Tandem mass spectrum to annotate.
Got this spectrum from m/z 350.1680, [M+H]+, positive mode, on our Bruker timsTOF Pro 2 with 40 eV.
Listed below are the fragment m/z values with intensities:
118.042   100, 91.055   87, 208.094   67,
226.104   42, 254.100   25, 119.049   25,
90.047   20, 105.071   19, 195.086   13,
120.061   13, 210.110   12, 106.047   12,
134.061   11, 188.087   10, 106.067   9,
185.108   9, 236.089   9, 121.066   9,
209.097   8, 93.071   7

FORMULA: C18H21F2N3O2
RDBE: 9
SMILES: Cc1cc(C)n(Cc2ccc(C(=O)N3CC(F)(F)CC3CO)cc2)n1
